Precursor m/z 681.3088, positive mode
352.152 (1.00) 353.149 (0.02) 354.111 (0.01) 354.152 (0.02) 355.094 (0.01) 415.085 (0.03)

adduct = [2M+Na]+
neutral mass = 329.1603
formula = C17H22F3NO2
rdbe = 6
instrument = Bruker timsTOF Pro 2
collision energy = 20 eV
